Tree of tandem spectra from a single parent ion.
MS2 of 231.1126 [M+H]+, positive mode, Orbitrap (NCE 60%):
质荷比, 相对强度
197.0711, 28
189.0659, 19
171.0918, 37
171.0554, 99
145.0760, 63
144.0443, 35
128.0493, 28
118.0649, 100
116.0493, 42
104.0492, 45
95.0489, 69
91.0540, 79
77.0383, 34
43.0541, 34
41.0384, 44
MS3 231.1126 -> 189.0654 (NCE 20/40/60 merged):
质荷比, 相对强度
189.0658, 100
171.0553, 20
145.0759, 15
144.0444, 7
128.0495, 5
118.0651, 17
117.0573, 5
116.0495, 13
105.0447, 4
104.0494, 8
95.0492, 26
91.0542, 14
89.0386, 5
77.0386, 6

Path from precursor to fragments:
C13H15N2O2+ -(C3H6)-> C10H9N2O2+
FORMULA	C13H14N2O2
SMILES	CC(C)c1nn(-c2ccccc2)cc1C(=O)O
